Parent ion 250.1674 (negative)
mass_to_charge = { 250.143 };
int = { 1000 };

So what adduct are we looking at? [M-H]-. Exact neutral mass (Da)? 251.1746. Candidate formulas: C12H21N5O (+0.3 ppm), C9H22FN5O2 (-4.3 ppm). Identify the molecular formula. C12H21N5O. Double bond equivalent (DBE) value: 5. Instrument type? Orbitrap ID-X. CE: NCE 20/45/60 merged.
